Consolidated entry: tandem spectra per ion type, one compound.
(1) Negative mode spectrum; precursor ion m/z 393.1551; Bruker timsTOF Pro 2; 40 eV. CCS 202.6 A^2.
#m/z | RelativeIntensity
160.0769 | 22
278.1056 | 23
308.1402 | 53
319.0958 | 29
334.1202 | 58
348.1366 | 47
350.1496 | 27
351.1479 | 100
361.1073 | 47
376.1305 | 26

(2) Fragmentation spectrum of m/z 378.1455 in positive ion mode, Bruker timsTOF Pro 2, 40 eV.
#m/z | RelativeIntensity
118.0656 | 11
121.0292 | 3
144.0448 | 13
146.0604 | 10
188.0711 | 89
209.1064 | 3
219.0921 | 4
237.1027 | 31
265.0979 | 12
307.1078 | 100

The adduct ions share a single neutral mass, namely 394.1624 from 393.1551 as [M-H]-, 394.1648 from 378.1455 as [M+H-NH3]+.
Q: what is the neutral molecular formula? C21H22N4O4
Assign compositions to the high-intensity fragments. from the [M+H-NH3]+ precursor, 307.1078 C18H15N2O3+, 265.0979 C16H13N2O2+, 237.1027 C15H13N2O+, 188.0711 C11H10NO2+, 144.0448 C9H6NO+
Which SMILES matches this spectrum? CC(=O)N1CCc2cc(C(=O)Nc3cccc(C(=O)N(C)CC(N)=O)c3)ccc21
Name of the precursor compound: 1-acetyl-N-{3-[(carbamoylmethyl)(methyl)carbamoyl]phenyl}-2,3-dihydro-1H-indole-5-carboxamide
